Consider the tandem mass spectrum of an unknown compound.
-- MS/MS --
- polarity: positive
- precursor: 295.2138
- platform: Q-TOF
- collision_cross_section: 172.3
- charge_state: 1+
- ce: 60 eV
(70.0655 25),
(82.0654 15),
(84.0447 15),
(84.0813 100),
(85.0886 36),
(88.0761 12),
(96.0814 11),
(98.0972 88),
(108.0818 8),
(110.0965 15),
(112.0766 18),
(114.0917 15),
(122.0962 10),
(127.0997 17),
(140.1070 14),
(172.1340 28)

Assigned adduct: [M+H]+. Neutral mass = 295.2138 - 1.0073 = 294.2065 Da.
Neutral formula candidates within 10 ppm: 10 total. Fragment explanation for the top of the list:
C8H26N10S +0.9 ppm, 85%
C15H26N4O2 +3.2 ppm, 100%
C8H23FN10O +8.5 ppm, 96%
Highest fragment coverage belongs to C15H26N4O2, which deviates by +3.2 ppm and has RDBE 5.
Explaining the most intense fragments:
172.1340 C9H18NO2+, loss of C6H9N3
98.0972 C6H12N+, loss of C9H15N3O2
85.0886 C5H11N+, loss of C10H16N3O2
84.0813 C5H10N+, loss of C10H17N3O2
70.0655 C4H8N+, loss of C11H19N3O2
Annotation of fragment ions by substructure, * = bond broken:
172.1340 *CN1CC(COC)OC(C)(C)C1
Output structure COCC1CN(Cc2nnc(C3CC3)n2C)CC(C)(C)O1, formula C15H26N4O2.
Stereochemistry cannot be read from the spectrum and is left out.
